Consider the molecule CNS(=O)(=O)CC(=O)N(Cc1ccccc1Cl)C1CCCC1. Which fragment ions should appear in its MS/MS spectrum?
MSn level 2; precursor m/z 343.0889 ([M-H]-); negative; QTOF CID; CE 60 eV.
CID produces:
strong (>30%): 63.9628 [O2S-] 64.9716 [HO2S-] 93.9974 [CH4NO2S-]
medium (5-30%): 76.9696 [CHO2S-] 78.9862 [CH3O2S-] 86.0259 108.0126 [C2H6NO2S-]
